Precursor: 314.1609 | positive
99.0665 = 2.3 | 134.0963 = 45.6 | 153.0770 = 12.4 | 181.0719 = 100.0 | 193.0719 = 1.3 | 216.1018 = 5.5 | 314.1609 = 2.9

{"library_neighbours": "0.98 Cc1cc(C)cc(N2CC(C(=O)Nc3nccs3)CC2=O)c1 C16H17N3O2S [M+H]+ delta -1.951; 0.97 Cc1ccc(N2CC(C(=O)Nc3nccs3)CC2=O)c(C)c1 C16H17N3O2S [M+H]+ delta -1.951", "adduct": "[M+H]+", "formula": "C16H19N5O2", "fragments": "216.1018 C13H14NO2+, 181.0719 C7H9N4O2+, 153.0770 C6H9N4O+, 134.0963 C9H12N+", "groups": "amide, lactam, benzene ring", "smiles": "CCc1ccccc1N1CC(C(=O)Nc2n[nH]c(C)n2)CC1=O", "instrument": "Orbitrap ID-X", "collision_energy": "20% (normalized)"}
